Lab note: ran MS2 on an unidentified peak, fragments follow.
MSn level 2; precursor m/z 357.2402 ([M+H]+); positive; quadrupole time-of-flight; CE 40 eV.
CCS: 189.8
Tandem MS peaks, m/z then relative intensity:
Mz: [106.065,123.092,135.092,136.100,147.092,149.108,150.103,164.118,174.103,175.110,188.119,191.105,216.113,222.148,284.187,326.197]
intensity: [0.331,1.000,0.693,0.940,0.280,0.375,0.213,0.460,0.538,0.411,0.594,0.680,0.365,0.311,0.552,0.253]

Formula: C19H28N6O
Smiles: Cc1nn(C)c(C)c1C1C(NCc2ccnc(N(C)C)c2)CC(=O)N1C
